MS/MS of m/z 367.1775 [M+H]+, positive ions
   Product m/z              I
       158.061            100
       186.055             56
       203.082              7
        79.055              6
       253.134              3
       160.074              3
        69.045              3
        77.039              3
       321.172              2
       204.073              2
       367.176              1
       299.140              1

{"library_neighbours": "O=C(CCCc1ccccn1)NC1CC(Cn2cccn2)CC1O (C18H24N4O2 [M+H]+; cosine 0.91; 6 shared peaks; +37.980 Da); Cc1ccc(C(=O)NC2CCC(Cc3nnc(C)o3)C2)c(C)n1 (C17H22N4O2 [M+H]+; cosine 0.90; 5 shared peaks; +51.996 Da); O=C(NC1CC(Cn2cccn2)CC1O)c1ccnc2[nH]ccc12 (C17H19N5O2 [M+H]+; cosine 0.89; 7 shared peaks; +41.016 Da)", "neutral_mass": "366.1692", "formula": "C20H22N4O3", "fragments": "203.082 C11H11N2O2+; 186.055 C11H8NO2+; 158.061 C10H8NO+", "smiles": "COc1ccc2c(C(=O)NC3CC(Cn4cccn4)CC3O)ccnc2c1", "name": "rac-N-[(1R,2R)-2-hydroxy-4-[(1H-pyrazol-1-yl)methyl]cyclopentyl]-7-methoxyquinoline-4-carboxamide", "instrument": "Bruker timsTOF Pro 2", "collision_energy": "40 eV", "ccs": "189.1"}
